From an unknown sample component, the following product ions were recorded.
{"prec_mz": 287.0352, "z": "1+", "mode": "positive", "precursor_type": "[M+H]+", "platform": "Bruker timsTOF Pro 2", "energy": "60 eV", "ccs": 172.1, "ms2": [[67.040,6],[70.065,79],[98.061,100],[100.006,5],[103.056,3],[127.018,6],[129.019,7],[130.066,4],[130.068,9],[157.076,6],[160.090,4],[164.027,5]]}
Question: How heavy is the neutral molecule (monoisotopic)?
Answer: 286.0276
Question: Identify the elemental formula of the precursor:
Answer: C12H13Cl2N2O2+
Question: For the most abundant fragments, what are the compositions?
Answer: 98.061 C5H8NO+, 70.065 C4H8N+, 67.040 C4H5N+
Question: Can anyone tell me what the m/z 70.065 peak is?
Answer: C4H8N+
Question: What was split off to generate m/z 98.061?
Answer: C7H5Cl2NO
Question: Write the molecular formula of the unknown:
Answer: C12H12Cl2N2O2
Question: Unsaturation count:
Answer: 7
Question: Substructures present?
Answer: amide, lactam, benzene ring, aryl chloride
Question: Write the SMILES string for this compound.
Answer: O=C1CCCC(C(=O)Nc2cc(Cl)cc(Cl)c2)N1
